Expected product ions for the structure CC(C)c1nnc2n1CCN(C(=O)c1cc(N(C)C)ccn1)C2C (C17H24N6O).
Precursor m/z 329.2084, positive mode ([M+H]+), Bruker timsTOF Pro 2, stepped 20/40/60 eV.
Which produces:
low abundance (≤ 5 %): [79.0426 [C5H5N+] 93.0577 148.0875 [C8H10N3+] 165.0983]
less abundant (5–30 %): [94.0658 106.0532 [C6H6N2+] 138.1030 [C7H12N3+] 139.0875 149.0713 [C8H9N2O+]]
abundant (> 30 %): [121.0767 [C7H9N2+] 192.1136 [C10H14N3O+] 329.2092 [C17H25N6O+]]
Ion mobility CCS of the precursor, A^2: 185.3
